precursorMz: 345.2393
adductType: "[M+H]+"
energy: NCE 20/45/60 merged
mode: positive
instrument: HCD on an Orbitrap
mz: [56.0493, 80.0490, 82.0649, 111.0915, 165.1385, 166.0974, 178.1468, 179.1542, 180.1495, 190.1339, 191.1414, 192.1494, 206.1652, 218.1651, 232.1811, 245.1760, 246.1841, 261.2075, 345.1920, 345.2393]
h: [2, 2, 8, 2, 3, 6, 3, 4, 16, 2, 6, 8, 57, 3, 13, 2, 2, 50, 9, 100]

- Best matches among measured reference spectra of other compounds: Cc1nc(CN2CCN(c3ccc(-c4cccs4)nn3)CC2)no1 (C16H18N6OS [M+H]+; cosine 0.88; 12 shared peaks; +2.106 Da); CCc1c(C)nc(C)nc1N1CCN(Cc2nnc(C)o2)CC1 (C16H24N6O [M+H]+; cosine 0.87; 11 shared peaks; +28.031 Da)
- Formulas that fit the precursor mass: C18H28N6O (-1.3 ppm), C13H28F4N6 (+2.5 ppm), C15H29FN6O2 (-4.6 ppm); 9 CHNOPSFCl formulas within 5 ppm
- Which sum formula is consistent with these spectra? C18H28N6O
- Molecule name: 2-tert-butyl-4-ethyl-6-{4-[(5-methyl-1,3,4-oxadiazol-2-yl)methyl]piperazin-1-yl}pyrimidine
- Translate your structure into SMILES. CCc1cc(N2CCN(Cc3nnc(C)o3)CC2)nc(C(C)(C)C)n1
